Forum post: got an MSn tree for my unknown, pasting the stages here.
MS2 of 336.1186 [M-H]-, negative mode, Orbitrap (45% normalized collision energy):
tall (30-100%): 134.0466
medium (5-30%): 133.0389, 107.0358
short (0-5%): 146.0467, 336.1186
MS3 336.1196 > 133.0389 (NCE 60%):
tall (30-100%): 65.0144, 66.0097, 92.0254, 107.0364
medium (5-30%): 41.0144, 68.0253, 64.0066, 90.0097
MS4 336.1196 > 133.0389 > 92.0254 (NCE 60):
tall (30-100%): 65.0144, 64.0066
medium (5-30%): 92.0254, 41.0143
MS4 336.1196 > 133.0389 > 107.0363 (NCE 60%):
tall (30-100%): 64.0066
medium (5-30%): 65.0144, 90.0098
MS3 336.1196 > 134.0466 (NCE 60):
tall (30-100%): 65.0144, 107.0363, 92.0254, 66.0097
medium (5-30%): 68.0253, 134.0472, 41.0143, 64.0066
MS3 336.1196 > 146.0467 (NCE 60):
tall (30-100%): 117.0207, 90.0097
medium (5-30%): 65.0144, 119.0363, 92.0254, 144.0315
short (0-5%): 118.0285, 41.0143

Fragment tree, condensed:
C14H13F3N7- -(C9H10F3N2)-> C5H3N5- -(CHN2)-> C4H2N3-
C14H13F3N7- -(C9H10F3N2)-> C5H3N5- -(CN)-> C4H3N4-
C14H13F3N7- -(C9H9F3N2)-> C5H4N5-
C14H13F3N7- -(C8H9F3N2)-> C6H4N5-
- Which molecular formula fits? C14H14F3N7
- Give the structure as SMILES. FC(F)(F)c1nc(CNc2ncnc3nc[nH]c23)c2n1CCCC2
